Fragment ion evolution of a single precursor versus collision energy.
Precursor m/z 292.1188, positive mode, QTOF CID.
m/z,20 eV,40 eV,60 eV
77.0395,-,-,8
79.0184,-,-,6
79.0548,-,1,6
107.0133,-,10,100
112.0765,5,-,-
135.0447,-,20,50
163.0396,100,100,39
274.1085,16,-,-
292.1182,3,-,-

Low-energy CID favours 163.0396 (C9H7O3+), whereas high-energy CID favours 107.0133 (C6H3O2+).
Which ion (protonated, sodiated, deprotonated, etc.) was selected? [M+H]+. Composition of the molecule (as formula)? C15H17NO5. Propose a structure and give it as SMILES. O=C(NC1CCCC1C(=O)O)c1ccc2c(c1)OCCO2.
